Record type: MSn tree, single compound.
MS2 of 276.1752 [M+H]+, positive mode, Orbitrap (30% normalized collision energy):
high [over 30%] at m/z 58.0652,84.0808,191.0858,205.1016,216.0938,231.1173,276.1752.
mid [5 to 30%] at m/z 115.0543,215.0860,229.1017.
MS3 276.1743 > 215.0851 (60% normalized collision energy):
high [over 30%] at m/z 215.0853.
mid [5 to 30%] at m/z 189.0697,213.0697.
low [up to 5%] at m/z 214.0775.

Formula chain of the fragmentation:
C20H22N+ -(C3H11N)-> C17H11+
{"formula": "C20H21N", "smiles": "CN(C)CCC=C1c2ccccc2C=Cc2ccccc21", "name": "cyclobenzaprine"}
